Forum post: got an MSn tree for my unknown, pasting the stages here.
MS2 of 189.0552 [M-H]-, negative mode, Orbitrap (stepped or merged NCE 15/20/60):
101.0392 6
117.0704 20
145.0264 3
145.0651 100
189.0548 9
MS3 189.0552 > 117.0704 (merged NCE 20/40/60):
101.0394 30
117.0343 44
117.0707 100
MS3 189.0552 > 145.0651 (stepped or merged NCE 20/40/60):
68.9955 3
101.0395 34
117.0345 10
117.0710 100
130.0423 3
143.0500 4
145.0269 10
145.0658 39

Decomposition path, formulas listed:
C11H9O3- -(C2O3)-> C9H9-
C11H9O3- -(CO2)-> C10H9O-
Which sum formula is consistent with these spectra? C11H10O3
Deduced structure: CCc1c(C(=O)O)oc2ccccc12
